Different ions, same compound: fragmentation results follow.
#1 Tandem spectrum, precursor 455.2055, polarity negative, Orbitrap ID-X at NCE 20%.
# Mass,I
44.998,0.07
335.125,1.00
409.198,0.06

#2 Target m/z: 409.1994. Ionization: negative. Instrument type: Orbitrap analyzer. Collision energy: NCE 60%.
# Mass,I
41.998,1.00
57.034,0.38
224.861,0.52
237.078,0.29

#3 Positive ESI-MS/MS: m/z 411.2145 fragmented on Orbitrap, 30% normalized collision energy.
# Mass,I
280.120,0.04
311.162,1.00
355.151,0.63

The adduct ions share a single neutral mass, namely 410.2073 from 455.2055 as [M+HCOO]-, 410.2067 from 409.1994 as [M-H]-, 410.2072 from 411.2145 as [M+H]+.
FORMULA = C21H26N6O3
FRAGMENTS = from the [M+HCOO]- precursor, 409.198 C21H25N6O3-, 335.125 C17H15N6O2-, 44.998 CHO2-
SMILES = CN(CCNc1ccc2ncc(-c3ccc(C(N)=O)cc3)n2n1)C(=O)OC(C)(C)C
